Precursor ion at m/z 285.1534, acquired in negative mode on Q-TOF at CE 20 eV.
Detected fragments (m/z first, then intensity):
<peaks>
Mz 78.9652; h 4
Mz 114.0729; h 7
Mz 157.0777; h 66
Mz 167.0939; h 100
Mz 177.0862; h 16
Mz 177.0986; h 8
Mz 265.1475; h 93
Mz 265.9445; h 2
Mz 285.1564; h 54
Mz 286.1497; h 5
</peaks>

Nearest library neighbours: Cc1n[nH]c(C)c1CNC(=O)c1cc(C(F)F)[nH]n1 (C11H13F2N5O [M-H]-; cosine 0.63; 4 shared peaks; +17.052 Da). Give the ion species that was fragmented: [M-H]-. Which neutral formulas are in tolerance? C13H20F2N4O (+0.6 ppm), C15H24ClFN2 (-1.8 ppm), C12H24F2O5 (+5.2 ppm), C15H23FO4 (+9.2 ppm); 13 CHNOPSFCl formulas within 10 ppm. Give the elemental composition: C13H20F2N4O. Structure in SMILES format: Cn1cc(CCNC(=O)NC2CCC(F)(F)CC2)cn1.
